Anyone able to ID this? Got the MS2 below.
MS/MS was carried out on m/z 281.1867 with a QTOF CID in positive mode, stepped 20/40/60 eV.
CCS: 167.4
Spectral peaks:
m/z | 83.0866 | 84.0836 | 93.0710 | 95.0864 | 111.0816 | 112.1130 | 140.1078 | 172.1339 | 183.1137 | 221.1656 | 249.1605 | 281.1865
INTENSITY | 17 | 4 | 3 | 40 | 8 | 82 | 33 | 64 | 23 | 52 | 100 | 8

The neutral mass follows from [M+H]+ as 281.1867 - 1.0073 = 280.1794 Da.
Candidates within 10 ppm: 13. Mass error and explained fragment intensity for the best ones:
C12H25FN2O4 -1.5 ppm, 75%
C15H24N2O3 +2.6 ppm, 99%
C9H25N6O2P +6.3 ppm, 93%
C8H21FN8O2 +8.1 ppm, 84%
The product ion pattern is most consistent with C15H24N2O3 (mass error +2.6 ppm, RDBE 5).
The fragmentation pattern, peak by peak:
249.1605 C14H21N2O2+, loss of methanol (CH4O)
221.1656 C13H21N2O+, loss of C2H4O2
183.1137 C9H15N2O2+, loss of C6H10O
172.1339 C9H18NO2+, loss of C6H7NO
140.1078 C8H14NO+, loss of C7H11NO2
112.1130 C7H14N+, loss of C8H11NO3
95.0864 C7H11+, loss of C8H14N2O3
Assigned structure COC(=O)C1(CNC(=O)NC2CC=CC2)CCCCC1; molecular formula C15H24N2O3.
